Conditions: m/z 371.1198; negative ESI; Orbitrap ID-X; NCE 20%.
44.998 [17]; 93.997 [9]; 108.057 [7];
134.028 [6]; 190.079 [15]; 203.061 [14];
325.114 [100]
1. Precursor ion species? [M+HCOO]-
2. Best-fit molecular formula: C14H19FN4O2S
3. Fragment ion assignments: 325.114 C14H18FN4O2S-, 203.061 C6H11N4O2S-, 190.079 C10H9FN3-, 134.028 C4H8NO2S-, 108.057 C5H6N3-, 93.997 CH4NO2S-
4. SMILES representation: S(C)(=O)(=O)NC(C)(C)c1cn(Cc2ccc(F)cc2C)nn1
